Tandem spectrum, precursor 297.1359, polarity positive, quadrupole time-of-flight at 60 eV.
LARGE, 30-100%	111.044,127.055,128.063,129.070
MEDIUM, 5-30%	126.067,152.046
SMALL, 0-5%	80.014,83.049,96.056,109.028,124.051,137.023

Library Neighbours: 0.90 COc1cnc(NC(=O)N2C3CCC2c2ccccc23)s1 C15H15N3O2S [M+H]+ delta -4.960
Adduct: [M+H]+
Candidate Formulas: C10H22Cl2N6 (+1.1 ppm), C14H21N2O3P (-1.2 ppm), C16H16N4O2 (+4.4 ppm), C8H17F5N4O2 (+4.9 ppm), C14H26Cl2O2 (-8.0 ppm); 30 CHNOPSFCl formulas within 10 ppm
Formula: C16H16N4O2
Fragments: 152.046 C6H6N3O2+; 129.070 C10H9+; 128.063 C10H8+; 127.055 C10H7+; 126.067 C5H8N3O+
Name: N-(6-methoxypyridazin-3-yl)-11-azatricyclo[6.2.1.0,2,7]undeca-2,4,6-triene-11-carboxamide
Smiles: COc1ccc(NC(=O)N2C3CCC2c2ccccc23)nn1
